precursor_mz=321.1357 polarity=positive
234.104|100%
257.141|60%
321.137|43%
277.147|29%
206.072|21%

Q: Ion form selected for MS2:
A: [M+H]+
Q: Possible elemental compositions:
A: C15H17FN4O3 (-0.1 ppm), C14H25Cl2F3 (-0.4 ppm), C12H22Cl2N6 (+0.4 ppm), C16H21N2O3P (-1.7 ppm); 25 CHNOPSFCl formulas within 5 ppm
Q: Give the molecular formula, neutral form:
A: C15H17FN4O3
Q: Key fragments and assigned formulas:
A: 277.147 C14H18FN4O+; 234.104 C12H13FN3O+; 206.072 C10H9FN3O+
Q: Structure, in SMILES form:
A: CCn1cc(C(=O)O)c(=O)c2cc(F)c(N3CCNCC3)nc21
Q: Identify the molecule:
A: enoxacin
Q: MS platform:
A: Orbitrap ID-X
Q: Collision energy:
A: 30% (normalized)
